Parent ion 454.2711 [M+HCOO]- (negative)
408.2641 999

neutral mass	409.2729
formula	C25H35N3O2
fragments	408.2641 C25H34N3O2-
neutral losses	CH2O2 (formic acid from the adduct) to 408.2641
groups	ketone, alcohol, nitrile, pyrazole, steroid-type tetracycle
smiles	C12CCC3(C)C(C(=O)Cn4cc(C#N)cn4)CCC3C1CCC1CC(C)(O)CCC12
name	Zuranolone
instrument	Orbitrap ID-X
collision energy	NCE 15
